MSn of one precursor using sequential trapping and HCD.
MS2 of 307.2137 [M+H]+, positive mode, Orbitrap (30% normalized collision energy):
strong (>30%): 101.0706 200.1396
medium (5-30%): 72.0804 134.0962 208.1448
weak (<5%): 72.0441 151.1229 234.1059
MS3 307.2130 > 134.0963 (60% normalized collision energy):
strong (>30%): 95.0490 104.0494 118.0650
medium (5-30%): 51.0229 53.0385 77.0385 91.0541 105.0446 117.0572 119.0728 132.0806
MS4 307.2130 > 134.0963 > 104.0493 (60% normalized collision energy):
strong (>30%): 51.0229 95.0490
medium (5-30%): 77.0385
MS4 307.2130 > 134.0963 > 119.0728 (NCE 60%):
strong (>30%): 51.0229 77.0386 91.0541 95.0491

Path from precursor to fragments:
C16H27N4O2+ -(C7H15N3O2)-> C9H12N+ -(C2H6)-> C7H6N+
C16H27N4O2+ -(C7H15N3O2)-> C9H12N+ -(CH3)-> C8H9N+
formula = C16H26N4O2
smiles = CC(C)C(N)C(=O)NCC(=O)NCCN(C)c1ccccc1
